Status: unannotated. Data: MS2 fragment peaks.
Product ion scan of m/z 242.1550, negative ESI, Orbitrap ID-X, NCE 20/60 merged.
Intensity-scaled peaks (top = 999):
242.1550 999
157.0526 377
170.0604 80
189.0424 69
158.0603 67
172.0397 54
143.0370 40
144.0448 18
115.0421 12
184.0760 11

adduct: [M-H]-
formula: C16H21NO
smiles: CCCCCCCc1cc(=O)c2ccccc2[nH]1
name: 2-heptylquinolin-4(1H)-one
reported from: Ruta graveolens, Pseudomonas aeruginosa
